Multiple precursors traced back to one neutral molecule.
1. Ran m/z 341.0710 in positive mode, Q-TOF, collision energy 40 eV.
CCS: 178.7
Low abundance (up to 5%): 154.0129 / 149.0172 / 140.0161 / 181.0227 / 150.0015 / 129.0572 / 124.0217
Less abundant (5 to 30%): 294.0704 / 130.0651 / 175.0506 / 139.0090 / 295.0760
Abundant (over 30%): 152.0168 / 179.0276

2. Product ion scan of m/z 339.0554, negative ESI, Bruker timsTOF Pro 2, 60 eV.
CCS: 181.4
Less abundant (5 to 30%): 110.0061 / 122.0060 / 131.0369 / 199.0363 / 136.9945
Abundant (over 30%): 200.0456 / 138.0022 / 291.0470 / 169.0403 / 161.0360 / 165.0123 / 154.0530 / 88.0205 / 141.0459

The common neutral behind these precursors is 340.0637 from 341.0710 as [M+H]+; 340.0627 from 339.0554 as [M-H]-.
{"formula": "C16H12N4O3S", "fragments": "from the [M+H]+ precursor, 295.0760 C16H13N3OS+, 294.0704 C16H12N3OS+, 179.0276 C8H7N2OS+, 175.0506 C9H7N2O2+, 130.0651 C9H8N+", "smiles": "Cc1cc2c(=O)[nH]c(Cc3c[nH]c4ccc([N+](=O)[O-])cc34)nc2s1"}
